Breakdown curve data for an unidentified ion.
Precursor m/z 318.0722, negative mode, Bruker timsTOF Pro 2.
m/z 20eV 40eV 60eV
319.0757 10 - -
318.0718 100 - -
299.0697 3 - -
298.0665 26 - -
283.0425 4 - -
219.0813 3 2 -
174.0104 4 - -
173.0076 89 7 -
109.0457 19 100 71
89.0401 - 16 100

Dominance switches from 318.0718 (C15H13FN3O2S-) to 89.0401 (C7H5-) across the collision energy range.
ADDUCT: [M-H]-
FORMULA: C15H14FN3O2S
SMILES: CNc1ccc(C#N)cc1NS(=O)(=O)c1ccc(C)cc1F
NAME: N-[5-cyano-2-(methylamino)phenyl]-2-fluoro-4-methylbenzene-1-sulfonamide
